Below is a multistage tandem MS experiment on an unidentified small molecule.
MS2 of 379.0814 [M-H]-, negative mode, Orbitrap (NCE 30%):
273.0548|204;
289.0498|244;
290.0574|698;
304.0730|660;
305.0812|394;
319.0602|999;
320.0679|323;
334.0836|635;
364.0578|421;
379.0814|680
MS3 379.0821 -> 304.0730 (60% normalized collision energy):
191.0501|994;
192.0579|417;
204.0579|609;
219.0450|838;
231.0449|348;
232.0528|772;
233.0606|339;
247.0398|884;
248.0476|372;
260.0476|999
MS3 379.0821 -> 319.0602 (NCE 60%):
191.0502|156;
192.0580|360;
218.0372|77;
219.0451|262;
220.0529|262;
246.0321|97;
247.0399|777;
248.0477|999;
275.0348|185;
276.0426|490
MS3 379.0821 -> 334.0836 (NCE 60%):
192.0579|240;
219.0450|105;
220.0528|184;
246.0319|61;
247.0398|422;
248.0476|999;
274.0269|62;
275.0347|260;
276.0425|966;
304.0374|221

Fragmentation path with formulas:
C21H15O7- -(C2H3O3)-> C19H12O4-
C21H15O7- -(C2H4O2)-> C19H11O5-
C21H15O7- -(CHO2)-> C20H14O5-
Provide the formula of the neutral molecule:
C21H16O7
Chemical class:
Lignans, neolignans and related compounds > Arylnaphthalene lignans
So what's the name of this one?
Diphyllin
Putative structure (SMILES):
COc1cc2c(O)c3c(c(-c4ccc5c(c4)OCO5)c2cc1OC)C(=O)OC3
Organism(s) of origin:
Cleistanthus collinus, Justicia procumbens, Taiwania cryptomerioides, among others
